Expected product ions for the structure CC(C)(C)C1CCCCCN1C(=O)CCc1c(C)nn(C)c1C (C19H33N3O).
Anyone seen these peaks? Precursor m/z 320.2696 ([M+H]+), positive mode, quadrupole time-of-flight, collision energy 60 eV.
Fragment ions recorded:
**ABUNDANT, >30%** 123.0919
**LESS ABUNDANT, 5-30%** 137.1076 / 82.0653
